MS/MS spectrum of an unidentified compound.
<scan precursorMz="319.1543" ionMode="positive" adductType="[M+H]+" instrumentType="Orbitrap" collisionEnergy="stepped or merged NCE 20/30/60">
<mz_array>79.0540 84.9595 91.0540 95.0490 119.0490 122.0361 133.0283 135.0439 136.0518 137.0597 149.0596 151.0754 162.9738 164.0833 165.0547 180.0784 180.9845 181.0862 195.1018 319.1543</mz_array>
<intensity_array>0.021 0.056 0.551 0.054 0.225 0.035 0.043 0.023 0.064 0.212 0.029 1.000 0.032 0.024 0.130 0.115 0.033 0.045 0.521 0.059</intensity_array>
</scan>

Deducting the [M+H]+ adduct from the precursor gives 319.1543 - 1.0073 = 318.1470 Da.
Candidates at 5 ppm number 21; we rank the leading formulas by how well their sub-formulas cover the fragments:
C18H22O5 +0.9 ppm, 96%
C11H22N6O3S -1.2 ppm, 95%
C16H24F2O2S +1.6 ppm, 95%
C12H23N4O4P +4.2 ppm, 95%
C15H23FO6 -2.7 ppm, 82%
Fragment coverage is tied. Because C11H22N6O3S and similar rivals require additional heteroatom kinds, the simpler C18H22O5 is chosen (+0.9 ppm; RDBE 8).
Assign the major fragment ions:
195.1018 C11H15O3+, loss of C7H8O2
180.0784 C10H12O3+, loss of C8H11O2
165.0547 C9H9O3+, loss of C9H14O2
151.0754 C9H11O2+, loss of C9H12O3
137.0597 C8H9O2+, loss of C10H14O3
119.0490 C8H7O+, loss of C10H16O4
91.0540 C7H7+, loss of C11H16O5; benzyl/tropylium
Taken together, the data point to Erianin (C18H22O5; COc1ccc(CCc2cc(OC)c(OC)c(OC)c2)cc1O).
Which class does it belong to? Stilbenes
Reported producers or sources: Dendrobium chrysotoxum, Dendrobium thyrsiflorum, among others
